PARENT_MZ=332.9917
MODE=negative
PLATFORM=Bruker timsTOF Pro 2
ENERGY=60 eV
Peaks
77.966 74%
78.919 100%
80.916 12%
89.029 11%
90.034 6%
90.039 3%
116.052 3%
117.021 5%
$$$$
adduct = [M-H]-
formula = C11H15BrN2O3S
smiles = CCN(CC)C(=O)c1ccc(Br)c(S(N)(=O)=O)c1
name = 4-bromo-N,N-diethyl-3-sulfamoylbenzamide
